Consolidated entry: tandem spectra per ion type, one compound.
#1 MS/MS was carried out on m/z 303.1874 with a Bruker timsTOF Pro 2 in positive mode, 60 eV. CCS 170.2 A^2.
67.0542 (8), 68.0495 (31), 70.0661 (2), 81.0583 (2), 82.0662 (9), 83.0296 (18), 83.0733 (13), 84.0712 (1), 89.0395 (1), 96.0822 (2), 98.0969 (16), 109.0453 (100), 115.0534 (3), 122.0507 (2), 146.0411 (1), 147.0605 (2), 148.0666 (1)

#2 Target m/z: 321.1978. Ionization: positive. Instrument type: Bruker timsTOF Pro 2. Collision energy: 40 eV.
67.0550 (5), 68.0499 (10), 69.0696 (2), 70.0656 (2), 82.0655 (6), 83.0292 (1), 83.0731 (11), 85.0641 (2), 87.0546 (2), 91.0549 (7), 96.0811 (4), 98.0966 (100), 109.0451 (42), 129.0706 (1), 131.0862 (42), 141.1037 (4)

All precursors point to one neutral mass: 320.1907 from 303.1874 as [M+H-H2O]+; 320.1905 from 321.1978 as [M+H]+.
{"formula": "C18H25FN2O2", "fragments": "from the [M+H-H2O]+ precursor, 109.0453 C7H6F+; 98.0969 C6H12N+; 83.0733 C5H9N+; 82.0662 C5H8N+; 68.0495 C4H6N+", "smiles": "CN(CC(O)C1CC1)C(=O)NCC1(c2ccc(F)cc2)CCC1"}
